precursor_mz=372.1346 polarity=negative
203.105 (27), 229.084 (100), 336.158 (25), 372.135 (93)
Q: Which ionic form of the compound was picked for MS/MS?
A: [M+Cl]-
Q: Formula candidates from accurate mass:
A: C17H19N7O (+0.3 ppm), C19H22F3NO (-0.4 ppm), C9H20F5N7O (+0.7 ppm), C14H20FN7O2 (-3.1 ppm), C16H32ClNS2 (-3.8 ppm); 19 CHNOPSFCl formulas within 5 ppm
Q: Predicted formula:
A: C17H19N7O
Q: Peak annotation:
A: 336.158 C17H18N7O-; 229.084 C10H9N6O-; 203.105 C9H11N6-
Q: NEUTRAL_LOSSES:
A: ClH (hydrogen chloride) to 336.158
Q: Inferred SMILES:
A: Cc1ccc(NC(=O)NCCNc2ccc(-n3cccn3)nn2)cc1
Q: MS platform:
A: Orbitrap ID-X
Q: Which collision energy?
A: NCE 20%
